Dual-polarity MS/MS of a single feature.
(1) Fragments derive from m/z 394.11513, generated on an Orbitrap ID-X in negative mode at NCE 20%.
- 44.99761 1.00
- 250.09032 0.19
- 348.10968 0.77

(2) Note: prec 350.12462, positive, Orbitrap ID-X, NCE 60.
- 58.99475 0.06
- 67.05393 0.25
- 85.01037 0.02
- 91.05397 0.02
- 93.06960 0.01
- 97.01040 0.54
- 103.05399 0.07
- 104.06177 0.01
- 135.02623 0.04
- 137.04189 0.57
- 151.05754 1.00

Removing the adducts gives 349.1169 from 394.11513 as [M+HCOO]-; 349.1173 from 350.12462 as [M+H]+.
Which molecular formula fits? C18H23NO2S2. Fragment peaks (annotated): from the [M+H]+ precursor, 151.05754 C9H11S+; 137.04189 C8H9S+; 135.02623 C8H7S+; 97.01040 C5H5S+; 67.05393 C5H7+. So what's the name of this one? N-{2-hydroxy-2-[(thiophen-3-yl)methyl]propyl}-1-(thiophen-2-yl)cyclopentane-1-carboxamide. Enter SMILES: CC(O)(CNC(=O)C1(c2cccs2)CCCC1)Cc1ccsc1.
